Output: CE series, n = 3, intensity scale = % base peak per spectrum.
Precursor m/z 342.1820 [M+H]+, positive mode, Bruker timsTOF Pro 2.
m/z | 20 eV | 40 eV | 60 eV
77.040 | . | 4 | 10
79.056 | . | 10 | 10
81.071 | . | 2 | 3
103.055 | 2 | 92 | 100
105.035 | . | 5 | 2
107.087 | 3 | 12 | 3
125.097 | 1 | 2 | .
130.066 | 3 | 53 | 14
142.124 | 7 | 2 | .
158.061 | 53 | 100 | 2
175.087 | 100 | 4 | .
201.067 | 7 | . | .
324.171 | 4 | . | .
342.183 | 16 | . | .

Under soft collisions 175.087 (C10H11N2O+) leads; under hard collisions 103.055 (C8H7+) leads.
{"fragments": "175.087 C10H11N2O+, 158.061 C10H8NO+, 130.066 C9H8N+, 107.087 C8H11+, 103.055 C8H7+, 77.040 C6H5+", "formula": "C19H23N3O3", "smiles": "O=C(NCc1coc(-c2ccccc2)n1)NC1C2CCC(C2)C1CO"}
